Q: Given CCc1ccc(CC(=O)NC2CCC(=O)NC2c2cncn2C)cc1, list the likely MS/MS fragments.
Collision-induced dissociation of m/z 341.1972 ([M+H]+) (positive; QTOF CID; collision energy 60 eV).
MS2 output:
**> 30 %** 83.061	91.055	119.086	136.088	150.103	178.098
**5–30 %** 95.061	109.077
